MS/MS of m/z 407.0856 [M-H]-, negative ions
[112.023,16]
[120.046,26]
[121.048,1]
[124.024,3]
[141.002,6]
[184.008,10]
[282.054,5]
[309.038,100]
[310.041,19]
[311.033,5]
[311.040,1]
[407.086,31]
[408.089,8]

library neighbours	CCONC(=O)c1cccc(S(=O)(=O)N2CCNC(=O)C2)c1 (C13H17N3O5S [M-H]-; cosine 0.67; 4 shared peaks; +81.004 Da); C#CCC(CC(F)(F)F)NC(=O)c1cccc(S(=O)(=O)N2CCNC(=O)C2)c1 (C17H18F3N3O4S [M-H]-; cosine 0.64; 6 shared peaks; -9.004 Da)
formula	C17H20N4O4S2
fragments	309.038 C13H13N2O3S2-, 282.054 C11H12N3O4S-, 184.008 C7H6NO3S-, 141.002 C6H5O2S-, 120.046 C7H6NO-, 112.023 C5H6NS-
name	N-[2-(2-methyl-1,3-thiazol-4-yl)ethyl]-3-[(3-oxopiperazin-1-yl)sulfonyl]benzamide
smiles	Cc1nc(CCNC(=O)c2cccc(S(=O)(=O)N3CCNC(=O)C3)c2)cs1
instrument	Bruker timsTOF Pro 2
collision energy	20/40/60 eV combined
ccs	186.8
